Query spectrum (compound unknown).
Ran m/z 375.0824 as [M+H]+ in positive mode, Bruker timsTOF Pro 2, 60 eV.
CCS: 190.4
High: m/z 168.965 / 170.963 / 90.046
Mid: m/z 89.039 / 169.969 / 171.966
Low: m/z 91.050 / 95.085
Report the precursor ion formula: C17H20BrN4O+. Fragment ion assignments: 168.965 C7H6Br+; 90.046 C7H6+; 89.039 C7H5+. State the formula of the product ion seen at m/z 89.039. C7H5+. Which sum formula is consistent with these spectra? C17H19BrN4O. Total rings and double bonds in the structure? 10. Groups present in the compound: amide; benzene ring; aryl bromide. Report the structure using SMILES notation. O=C(Nc1ncn(Cc2cccc(Br)c2)n1)C1CC12CCCC2.
